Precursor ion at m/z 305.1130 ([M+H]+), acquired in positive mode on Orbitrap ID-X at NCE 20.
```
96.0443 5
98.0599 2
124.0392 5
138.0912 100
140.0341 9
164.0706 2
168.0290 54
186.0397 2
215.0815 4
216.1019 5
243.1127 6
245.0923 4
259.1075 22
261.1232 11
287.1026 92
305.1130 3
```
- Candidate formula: C15H16N2O5
- Which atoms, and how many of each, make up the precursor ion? C15H17N2O5+
- Structural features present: carboxylic acid; amide; benzene ring
- Structure, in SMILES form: CCOc1ccc(NC(=O)CCc2ocnc2C(=O)O)cc1
